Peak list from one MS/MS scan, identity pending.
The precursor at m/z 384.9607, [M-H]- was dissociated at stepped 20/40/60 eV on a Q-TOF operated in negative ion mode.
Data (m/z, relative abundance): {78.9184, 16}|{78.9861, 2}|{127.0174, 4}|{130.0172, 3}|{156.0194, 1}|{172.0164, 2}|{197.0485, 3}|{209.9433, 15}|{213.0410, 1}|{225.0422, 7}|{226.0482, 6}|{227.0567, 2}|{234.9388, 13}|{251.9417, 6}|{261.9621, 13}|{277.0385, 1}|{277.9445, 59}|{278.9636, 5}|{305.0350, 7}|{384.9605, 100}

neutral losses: BrH (hydrogen bromide) to 305.0350
formula: C12H11BrN4O4S
smiles: CS(=O)(=O)CCc1noc(-c2cc(Br)cc3[nH]c(=O)[nH]c23)n1
